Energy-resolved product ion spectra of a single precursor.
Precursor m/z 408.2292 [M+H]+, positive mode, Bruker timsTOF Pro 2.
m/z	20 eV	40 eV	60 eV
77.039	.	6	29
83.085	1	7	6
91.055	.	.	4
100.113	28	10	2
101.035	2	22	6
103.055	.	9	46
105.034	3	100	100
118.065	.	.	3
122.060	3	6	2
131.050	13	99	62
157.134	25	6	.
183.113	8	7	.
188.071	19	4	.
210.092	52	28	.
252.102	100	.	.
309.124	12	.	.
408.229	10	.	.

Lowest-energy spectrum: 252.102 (C16H14NO2+) on top. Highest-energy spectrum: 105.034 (C7H5O+) on top.
What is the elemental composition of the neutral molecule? C24H29N3O3
Elucidated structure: c1ccccc1C(CC(=O)NCC(=O)NC1CCCCC1)NC(=O)c1ccccc1
Which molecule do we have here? N-[(cyclohexylcarbamoyl)methyl]-3-phenyl-3-(phenylformamido)propanamide
